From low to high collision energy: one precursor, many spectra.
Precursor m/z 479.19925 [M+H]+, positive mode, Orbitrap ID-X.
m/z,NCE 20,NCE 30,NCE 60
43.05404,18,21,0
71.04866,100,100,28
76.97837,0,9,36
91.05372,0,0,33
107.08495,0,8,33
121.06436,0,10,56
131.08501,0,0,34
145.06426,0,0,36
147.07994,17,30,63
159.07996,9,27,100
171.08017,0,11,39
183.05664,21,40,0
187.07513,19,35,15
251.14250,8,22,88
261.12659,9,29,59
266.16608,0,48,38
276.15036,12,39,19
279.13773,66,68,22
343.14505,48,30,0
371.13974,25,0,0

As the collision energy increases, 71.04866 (C4H7O+) gives way to 159.07996 (C11H11O+) as the dominant ion.
{"fragments": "371.13974 C22H24ClO3+, 343.14505 C21H24ClO2+, 279.13773 C19H19O2+, 266.16608 C19H22O+, 251.14250 C18H19O+, 187.07513 C12H11O2+, 183.05664 C10H12ClO+, 171.08017 C12H11O+", "formula": "C26H32ClFO5", "smiles": "C1=CC(=O)C=C2CCC3C4CC(C)C(OC(=O)CCC)(C(=O)CCl)C4(C)CC(=O)C3(F)C12C", "name": "clobetasone butyrate"}
